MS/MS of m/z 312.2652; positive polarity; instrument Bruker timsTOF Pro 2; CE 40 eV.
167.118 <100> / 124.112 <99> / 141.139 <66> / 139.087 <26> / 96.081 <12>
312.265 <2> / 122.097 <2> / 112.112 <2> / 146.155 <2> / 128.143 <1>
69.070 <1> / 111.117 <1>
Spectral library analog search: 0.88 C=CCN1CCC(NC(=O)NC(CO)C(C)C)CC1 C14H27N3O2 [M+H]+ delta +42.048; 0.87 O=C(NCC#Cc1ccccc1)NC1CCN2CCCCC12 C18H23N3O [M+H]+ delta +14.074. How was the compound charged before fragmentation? [M+H]+. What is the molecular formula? C17H33N3O2. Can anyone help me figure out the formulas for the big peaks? 167.118 C9H15N2O+, 141.139 C8H17N2+, 139.087 C7H11N2O+, 124.112 C8H14N+, 96.081 C6H10N+. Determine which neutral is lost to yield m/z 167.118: C8H19NO. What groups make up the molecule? alcohol; tertiary amine; urea; piperidine; pyrrolidine. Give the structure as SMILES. C(=O)(NCC(C)(C)C(O)C(C)C)NC1CCN2CCCCC12.
